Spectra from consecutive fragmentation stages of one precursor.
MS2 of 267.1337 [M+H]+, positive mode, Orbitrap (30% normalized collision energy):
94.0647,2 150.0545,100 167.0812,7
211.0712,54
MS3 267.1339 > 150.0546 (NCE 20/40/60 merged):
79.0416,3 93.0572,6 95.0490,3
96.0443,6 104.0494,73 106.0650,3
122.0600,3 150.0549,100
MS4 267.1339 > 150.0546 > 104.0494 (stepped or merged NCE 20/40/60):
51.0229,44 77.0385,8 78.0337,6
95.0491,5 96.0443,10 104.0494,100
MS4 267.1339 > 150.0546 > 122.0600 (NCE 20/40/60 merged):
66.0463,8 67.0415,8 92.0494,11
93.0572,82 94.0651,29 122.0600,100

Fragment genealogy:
C13H19N2O4+ -(C5H11NO2)-> C8H8NO2+ -(CH2O2)-> C7H6N+
C13H19N2O4+ -(C5H11NO2)-> C8H8NO2+ -(CO)-> C7H8NO+
Q: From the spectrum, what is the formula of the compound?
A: C13H18N2O4
Q: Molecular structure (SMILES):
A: CC(C)(C)OC(=O)NC(Cc1ccncc1)C(=O)O
